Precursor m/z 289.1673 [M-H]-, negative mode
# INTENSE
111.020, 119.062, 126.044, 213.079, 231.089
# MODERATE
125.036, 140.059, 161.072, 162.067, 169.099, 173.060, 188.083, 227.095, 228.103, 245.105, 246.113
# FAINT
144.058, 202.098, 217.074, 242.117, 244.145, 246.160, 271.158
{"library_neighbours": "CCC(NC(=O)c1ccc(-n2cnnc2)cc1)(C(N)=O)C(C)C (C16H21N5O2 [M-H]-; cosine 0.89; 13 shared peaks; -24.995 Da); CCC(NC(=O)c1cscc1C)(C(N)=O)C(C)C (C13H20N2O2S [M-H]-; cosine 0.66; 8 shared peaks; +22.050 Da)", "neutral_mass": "290.1743", "candidate_formulas": "C15H22N4O2 (+1.0 ppm), C10H23ClN8 (+4.0 ppm), C14H26O6 (+5.6 ppm); 11 CHNOPSFCl formulas within 10 ppm", "formula": "C15H22N4O2", "rdbe": "7", "smiles": "CCC(NC(=O)c1cnc(C2CC2)nc1)(C(N)=O)C(C)C", "instrument": "Bruker timsTOF Pro 2", "collision_energy": "40 eV", "ccs": "173.1"}
